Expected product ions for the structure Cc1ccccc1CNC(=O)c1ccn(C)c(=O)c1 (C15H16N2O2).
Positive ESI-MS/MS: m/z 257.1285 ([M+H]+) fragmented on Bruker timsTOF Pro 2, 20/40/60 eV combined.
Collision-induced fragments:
257.129 | 1000 [C15H17N2O2+] / 105.071 | 460 [C8H9+] / 153.067 | 260 [C7H9N2O2+] / 110.061 | 139 [C6H8NO+] / 109.053 | 133 [C6H7NO+] / 77.039 | 119 [C6H5+] / 79.055 | 88 [C6H7+] / 136.040 | 82 [C7H6NO2+] / 103.055 | 70 [C8H7+] / 165.066 | 55 [C8H9N2O2+] / 80.050 | 52 [C5H6N+] / 108.045 | 50 [C6H6NO+] / 78.034 | 44 [C5H4N+]
